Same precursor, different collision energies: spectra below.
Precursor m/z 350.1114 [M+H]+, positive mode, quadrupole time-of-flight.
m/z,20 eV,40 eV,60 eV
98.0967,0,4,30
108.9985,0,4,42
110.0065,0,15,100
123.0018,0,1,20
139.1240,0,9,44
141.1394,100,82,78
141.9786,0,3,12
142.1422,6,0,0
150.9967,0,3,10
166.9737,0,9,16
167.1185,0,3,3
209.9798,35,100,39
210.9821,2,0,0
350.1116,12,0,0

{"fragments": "209.9798 C7H4N3OS2+, 166.9737 C6H3N2S2+, 141.1394 C8H17N2+, 139.1240 C8H15N2+, 98.0967 C6H12N+", "formula": "C15H19N5OS2", "smiles": "O=C(Nc1nnc(-c2ccsc2)s1)N1CCN2CCCCC2C1"}
